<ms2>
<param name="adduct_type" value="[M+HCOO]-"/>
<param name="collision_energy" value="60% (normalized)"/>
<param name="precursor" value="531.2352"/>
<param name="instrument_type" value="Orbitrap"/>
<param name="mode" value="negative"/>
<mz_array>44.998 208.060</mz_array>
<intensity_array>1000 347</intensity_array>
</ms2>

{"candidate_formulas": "C32H32F2O2 (-0.1 ppm), C19H34N8O5S (-0.6 ppm), C26H34N2O7 (+0.8 ppm), C18H35F5N2O7 (+1.1 ppm), C26H43ClO2S2 (-4.7 ppm); 104 CHNOPSFCl formulas within 5 ppm", "formula": "C26H34N2O7", "smiles": "COc1cc(CNC(=O)C2(C)CCN(C(=O)c3cc(OC)c(OC)c(OC)c3)CC2)cc(OC)c1", "name": "N-[(3,5-DIMETHOXYPHENYL)METHYL]-4-METHYL-1-(3,4,5-TRIMETHOXYBENZOYL)PIPERIDINE-4-CARBOXAMIDE"}
